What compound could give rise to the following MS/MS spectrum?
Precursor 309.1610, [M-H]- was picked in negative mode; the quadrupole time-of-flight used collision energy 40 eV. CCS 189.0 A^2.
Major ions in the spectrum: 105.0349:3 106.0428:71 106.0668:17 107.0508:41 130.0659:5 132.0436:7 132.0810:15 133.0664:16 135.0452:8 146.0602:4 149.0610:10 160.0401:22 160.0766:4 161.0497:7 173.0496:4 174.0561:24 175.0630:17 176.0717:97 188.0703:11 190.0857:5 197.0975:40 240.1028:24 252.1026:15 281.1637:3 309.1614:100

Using [M-H]-, the arithmetic 309.1610 + 1.0073 gives 310.1683 Da for M.
Accurate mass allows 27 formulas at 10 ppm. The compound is C19H22N2O2 (+0.5 ppm, 10 rings plus double bonds).
Can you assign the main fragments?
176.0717 C10H10NO2-, loss of C9H11N
174.0561 C10H8NO2-, loss of C9H13N
160.0401 C9H6NO2-, loss of C10H15N
107.0508 C7H7O-, loss of C12H14N2O
106.0428 C7H6O-, loss of C12H15N2O
Give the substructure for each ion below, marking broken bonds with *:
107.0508 *c1ccc(C)c(O)c1
106.0428 *c1ccc(C)c(O)c1
Structure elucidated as Cc1cccc(N2CCN(C(=O)c3ccc(C)c(O)c3)CC2)c1; its formula is C19H22N2O2.
